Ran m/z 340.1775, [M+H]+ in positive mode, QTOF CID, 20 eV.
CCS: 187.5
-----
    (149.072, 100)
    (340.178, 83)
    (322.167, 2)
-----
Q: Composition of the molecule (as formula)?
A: C18H21N5O2
Q: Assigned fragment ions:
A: 149.072 C8H9N2O+
Q: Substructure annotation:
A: amide; lactam; pyridine; pyrazole
Q: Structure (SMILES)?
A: O=C(NC1CCCN(c2cccnc2)C1=O)c1cnn2c1CCCC2
